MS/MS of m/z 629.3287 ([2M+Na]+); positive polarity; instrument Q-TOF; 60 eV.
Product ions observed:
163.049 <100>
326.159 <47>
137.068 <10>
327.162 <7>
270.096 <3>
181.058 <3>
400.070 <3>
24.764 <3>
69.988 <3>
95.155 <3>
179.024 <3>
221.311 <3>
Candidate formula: C15H21N5O2. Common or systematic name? 3-(1-tert-butyl-4-cyano-1H-pyrrol-2-yl)-1-(2-oxopiperidin-3-yl)urea. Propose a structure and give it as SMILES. n1(C(C)(C)C)cc(C#N)cc1NC(=O)NC1CCCNC1=O.
